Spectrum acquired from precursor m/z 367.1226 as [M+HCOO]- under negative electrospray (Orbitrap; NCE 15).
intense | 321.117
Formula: C15H16F2N4O2
Fragments: 321.117 C15H15F2N4O2-
Neutral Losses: CH2O2 (formic acid from the adduct) to 321.117
Smiles: CNC(=O)c1ccc(C)c(NC(=O)c2cn(C)nc2C(F)F)c1
